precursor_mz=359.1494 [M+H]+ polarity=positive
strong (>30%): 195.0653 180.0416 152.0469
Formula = C20H22O6
Fragments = 195.0653 C10H11O4+, 180.0416 C9H8O4+, 152.0469 C8H8O3+
Class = Phenylpropanoids and polyketides / Linear 1,3-diarylpropanoids
Groups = ketone, methoxy, benzene ring
Smiles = COc1cc(OC)c(C(=O)C=Cc2ccc(OC)c(OC)c2)c(OC)c1
Name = 3,4,2',4',6'-PENTAMETHOXYCHALCONE
Instrument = Orbitrap ID-X
Collision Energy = 60% (normalized)
